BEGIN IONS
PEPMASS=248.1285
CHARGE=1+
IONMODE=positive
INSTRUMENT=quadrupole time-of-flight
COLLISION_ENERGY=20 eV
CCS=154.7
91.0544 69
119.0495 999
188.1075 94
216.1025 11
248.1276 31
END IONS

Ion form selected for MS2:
[M+H]+
Which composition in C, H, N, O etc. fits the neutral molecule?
C14H17NO3
What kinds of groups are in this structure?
ester, amide, methoxy, benzene ring, pyrrolidine
Inferred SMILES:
C(=O)(c1cccc(C)c1)N1CCCC1C(=O)OC
